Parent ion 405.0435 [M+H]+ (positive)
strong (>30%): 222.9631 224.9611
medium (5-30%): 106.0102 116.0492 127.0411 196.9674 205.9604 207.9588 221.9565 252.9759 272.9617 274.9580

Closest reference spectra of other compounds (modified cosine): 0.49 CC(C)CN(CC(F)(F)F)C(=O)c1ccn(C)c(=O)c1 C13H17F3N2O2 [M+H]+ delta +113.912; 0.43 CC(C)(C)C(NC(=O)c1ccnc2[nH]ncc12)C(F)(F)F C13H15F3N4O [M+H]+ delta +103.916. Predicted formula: C16H16BrF3N2O2. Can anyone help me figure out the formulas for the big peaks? 222.9631 C9H6BrNO+; 205.9604 C9H5BrN+; 116.0492 C8H6N+. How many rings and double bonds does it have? 8. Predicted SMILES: C(F)(F)(F)C(NC(=O)c1cc(=O)[nH]c2c(Br)cccc12)C(C)(C)C. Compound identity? 8-bromo-2-oxo-N-(1,1,1-trifluoro-3,3-dimethylbutan-2-yl)-1,2-dihydroquinoline-4-carboxamide. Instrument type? Bruker timsTOF Pro 2. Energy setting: 60 eV. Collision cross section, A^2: 183.3.
